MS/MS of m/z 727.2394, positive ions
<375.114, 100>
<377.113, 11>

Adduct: [2M+Na]+
Neutral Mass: 352.1245
Formula: C20H20N2O2S
Instrument: Bruker timsTOF Pro 2
Collision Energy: stepped 20/40/60 eV
Ccs: 261.4
